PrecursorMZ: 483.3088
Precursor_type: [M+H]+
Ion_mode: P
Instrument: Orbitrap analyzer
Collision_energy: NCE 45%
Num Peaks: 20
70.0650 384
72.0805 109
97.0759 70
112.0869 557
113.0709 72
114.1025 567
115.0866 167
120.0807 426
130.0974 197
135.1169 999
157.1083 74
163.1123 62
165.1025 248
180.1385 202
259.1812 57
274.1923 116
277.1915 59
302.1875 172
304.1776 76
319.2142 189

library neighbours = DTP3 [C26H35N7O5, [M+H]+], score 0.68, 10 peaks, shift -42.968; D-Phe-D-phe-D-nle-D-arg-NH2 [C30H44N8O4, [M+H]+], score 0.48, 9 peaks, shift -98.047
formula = C26H38N6O3
smiles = NC(=O)C(Cc1ccccc1)NC(=O)C(CCCN=C(N)N)NC(=O)C12CC3CC(CC(C3)C1)C2
